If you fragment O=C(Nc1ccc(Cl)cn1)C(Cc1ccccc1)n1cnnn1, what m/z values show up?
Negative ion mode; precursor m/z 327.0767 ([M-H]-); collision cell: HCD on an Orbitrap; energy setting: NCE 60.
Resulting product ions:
41.0140 7
42.0092 4
69.0200 100 <CHN4->
127.0061 27
129.0326 4
172.0381 3
